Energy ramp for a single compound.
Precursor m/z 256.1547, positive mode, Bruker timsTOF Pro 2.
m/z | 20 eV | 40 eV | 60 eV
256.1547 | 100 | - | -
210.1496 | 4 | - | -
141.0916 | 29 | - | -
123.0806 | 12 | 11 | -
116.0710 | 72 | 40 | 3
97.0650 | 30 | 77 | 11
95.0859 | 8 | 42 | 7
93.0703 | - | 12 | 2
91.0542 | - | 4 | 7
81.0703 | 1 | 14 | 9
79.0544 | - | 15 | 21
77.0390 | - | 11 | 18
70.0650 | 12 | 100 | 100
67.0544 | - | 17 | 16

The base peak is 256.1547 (C13H22NO4+) when the collision energy is low and 70.0650 (C4H8N+) when it is high.
Precursor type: [M+H]+. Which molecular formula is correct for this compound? C13H21NO4. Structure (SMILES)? O=C(O)C1CCCN1C(=O)CCC1CCCOC1. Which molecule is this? 1-[3-(oxan-3-yl)propanoyl]pyrrolidine-2-carboxylic acid.
